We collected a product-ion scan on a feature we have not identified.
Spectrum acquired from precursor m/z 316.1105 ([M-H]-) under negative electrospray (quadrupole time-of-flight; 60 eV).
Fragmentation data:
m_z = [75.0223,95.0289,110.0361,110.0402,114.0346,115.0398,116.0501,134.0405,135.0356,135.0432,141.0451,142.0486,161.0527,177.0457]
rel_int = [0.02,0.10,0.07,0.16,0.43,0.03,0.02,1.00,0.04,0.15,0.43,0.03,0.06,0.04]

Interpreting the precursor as [M-H]- gives M = 316.1105 + 1.0073, i.e. 317.1178 Da.
52 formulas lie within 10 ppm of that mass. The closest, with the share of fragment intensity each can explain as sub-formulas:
C16H16FN3O3 +0.7 ppm, 99%
C9H13F2N9O2 +5.5 ppm, 100%
C11H19N5O4S +6.3 ppm, 100%
Equal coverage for C16H16FN3O3 and C9H13F2N9O2 in the MS/MS; the formula we report is C16H16FN3O3 (+0.7 ppm, RDBE 10).
Assign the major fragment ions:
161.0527 C9H6FN2-, loss of C7H9NO3
141.0451 C9H5N2-, loss of C7H10FNO3
110.0361 C4H4N3O-, loss of C12H11FO2
95.0289 C6H4F-, loss of C10H11N3O3
Verdict: 3-cyclopropyl-3-{[1-(2-fluorophenyl)-1H-pyrazol-4-yl]formamido}propanoic acid, formula C16H16FN3O3, SMILES c1ccc(F)c(-n2cc(C(=O)NC(CC(=O)O)C3CC3)cn2)c1.
